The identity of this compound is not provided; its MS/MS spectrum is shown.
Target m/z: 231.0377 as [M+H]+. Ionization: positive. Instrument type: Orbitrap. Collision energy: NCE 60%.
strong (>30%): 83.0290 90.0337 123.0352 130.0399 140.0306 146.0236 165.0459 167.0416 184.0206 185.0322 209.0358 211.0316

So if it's [M+H]+, the molecule itself is 231.0377 - 1.0073 = 230.0304 Da.
Formula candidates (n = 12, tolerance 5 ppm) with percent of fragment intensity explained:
C9H5F3N2O2 +0.5 ppm, 84%
C10H9F2O2P -1.7 ppm, 19%
C12H7FN2S -4.2 ppm, 20%
A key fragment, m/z 165.0459, matches C8H6FN2O+ derived from C9H5F3N2O2 and has no counterpart in C12H7FN2S.
Top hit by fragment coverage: C9H5F3N2O2 [+0.5 ppm, RDBE 7]
So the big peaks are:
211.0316 C9H5F2N2O2+, loss of hydrogen fluoride (FH)
185.0322 C8H4F3N2+, loss of formic acid (or H2O + CO) (CH2O2)
167.0416 C8H5F2N2+, loss of CHFO2
165.0459 C8H6FN2O+, loss of CF2O
146.0236 C8H4NO2+, loss of CH2F3N
Substructure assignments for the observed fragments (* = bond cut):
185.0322 *c1ccc2nc(C(F)(F)F)[nH]c2c1
Match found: C9H5F3N2O2 / O=C(O)c1ccc2nc(C(F)(F)F)[nH]c2c1
